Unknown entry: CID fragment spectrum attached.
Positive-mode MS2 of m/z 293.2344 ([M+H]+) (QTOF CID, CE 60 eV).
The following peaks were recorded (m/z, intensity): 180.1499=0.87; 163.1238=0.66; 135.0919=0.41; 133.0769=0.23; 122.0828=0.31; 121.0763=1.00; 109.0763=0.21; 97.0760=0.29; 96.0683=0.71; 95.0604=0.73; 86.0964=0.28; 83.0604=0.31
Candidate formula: C16H28N4O
Structure, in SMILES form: CCC(C)C(N)C(=O)N1CCCC(Cc2nccn2C)C1
Name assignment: 2-amino-3-methyl-1-{3-[(1-methyl-1H-imidazol-2-yl)methyl]piperidin-1-yl}pentan-1-one
